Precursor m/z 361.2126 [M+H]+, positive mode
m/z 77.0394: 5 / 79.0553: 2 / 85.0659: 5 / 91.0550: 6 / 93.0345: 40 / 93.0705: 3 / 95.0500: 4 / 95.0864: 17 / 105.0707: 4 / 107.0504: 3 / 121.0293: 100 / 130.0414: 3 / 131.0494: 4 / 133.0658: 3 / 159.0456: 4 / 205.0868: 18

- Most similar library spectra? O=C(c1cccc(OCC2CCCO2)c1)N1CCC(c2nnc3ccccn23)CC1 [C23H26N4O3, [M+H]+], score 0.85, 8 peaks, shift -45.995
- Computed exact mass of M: 360.2049
- Based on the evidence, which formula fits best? C20H28N2O4
- Deduce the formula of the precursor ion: C20H29N2O4+
- Give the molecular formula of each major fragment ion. 205.0868 C12H13O3+, 121.0293 C7H5O2+, 93.0345 C6H5O+
- Compound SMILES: NC(=O)C1CCC(CNC(=O)c2cccc(OCC3CCCO3)c2)CC1
- Instrument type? Bruker timsTOF Pro 2
- Which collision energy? 60 eV
- CCS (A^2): 194.4
